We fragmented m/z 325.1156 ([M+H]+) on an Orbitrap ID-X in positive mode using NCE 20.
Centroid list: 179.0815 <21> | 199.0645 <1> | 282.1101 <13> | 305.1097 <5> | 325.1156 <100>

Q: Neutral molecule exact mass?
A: 324.1086
Q: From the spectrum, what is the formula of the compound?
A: C16H15F3N2O2
Q: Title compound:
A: 1-methyl-4-[3-(trifluoromethyl)phenyl]-4,6,7,8-tetrahydroquinazoline-2,5(1H,3H)-dione
Q: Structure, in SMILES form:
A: CN1C(=O)NC(c2cccc(C(F)(F)F)c2)C2=C1CCCC2=O
